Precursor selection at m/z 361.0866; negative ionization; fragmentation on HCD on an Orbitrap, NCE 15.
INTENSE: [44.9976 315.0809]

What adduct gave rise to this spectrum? [M+HCOO]-
Determine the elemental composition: C16H16N2O3S
Top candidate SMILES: Cc1noc(C)c1CC(=O)NCc1cc(-c2ccco2)cs1
